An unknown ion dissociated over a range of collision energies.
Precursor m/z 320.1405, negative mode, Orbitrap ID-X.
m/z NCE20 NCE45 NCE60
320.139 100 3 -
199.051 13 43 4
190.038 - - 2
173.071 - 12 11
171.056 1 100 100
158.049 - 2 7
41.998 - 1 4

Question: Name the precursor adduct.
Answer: [M-H]-
Question: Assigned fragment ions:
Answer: 199.051 C11H7N2O2-; 173.071 C10H9N2O-; 171.056 C10H7N2O-
Question: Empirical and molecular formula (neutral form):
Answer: C19H19N3O2
Question: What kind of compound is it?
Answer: Organoheterocyclic compounds > Diazanaphthalenes > Benzodiazines
Question: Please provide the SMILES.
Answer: O=c1[nH]c(CCC(=O)NC(C)c2ccccc2)nc2ccccc12
